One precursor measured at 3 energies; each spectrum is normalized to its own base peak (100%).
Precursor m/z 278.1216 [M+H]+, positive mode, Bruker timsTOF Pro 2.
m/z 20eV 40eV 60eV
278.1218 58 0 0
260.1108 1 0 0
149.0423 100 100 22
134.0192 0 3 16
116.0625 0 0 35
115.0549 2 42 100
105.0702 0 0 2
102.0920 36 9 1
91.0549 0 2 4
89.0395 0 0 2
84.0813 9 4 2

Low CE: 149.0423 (C9H9S+) most intense. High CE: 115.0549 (C9H7+) most intense.
Major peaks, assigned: 149.0423 C9H9S+, 134.0192 C8H6S+, 116.0625 C9H8+, 115.0549 C9H7+, 102.0920 C5H12NO+. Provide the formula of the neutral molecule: C15H19NO2S. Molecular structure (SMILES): O=C(C1SCCc2ccccc21)N1CCCC1CO.
